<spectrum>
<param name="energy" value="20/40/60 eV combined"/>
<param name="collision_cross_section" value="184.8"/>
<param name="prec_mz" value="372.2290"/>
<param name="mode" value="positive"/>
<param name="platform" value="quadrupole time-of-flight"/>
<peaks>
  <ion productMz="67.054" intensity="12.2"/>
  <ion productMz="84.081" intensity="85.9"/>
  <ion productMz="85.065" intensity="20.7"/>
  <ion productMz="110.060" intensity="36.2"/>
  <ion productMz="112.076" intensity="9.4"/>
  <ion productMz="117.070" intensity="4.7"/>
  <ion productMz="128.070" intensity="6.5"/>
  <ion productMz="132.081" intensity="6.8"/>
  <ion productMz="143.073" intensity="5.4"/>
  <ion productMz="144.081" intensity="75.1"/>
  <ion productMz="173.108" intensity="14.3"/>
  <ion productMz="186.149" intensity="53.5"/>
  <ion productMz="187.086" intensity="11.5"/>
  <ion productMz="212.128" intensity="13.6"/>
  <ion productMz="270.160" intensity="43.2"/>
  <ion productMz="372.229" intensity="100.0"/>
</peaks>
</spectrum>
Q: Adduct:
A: [M+H]+
Q: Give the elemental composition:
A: C21H29N3O3
Q: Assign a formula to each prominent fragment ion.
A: 186.149 C10H20NO2+, 144.081 C10H10N+, 84.081 C5H10N+
Q: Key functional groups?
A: urea, benzene ring, indole, piperidine
Q: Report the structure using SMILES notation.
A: O=C(NCCc1c[nH]c2ccccc12)N1CCC(OCC2CCCO2)CC1
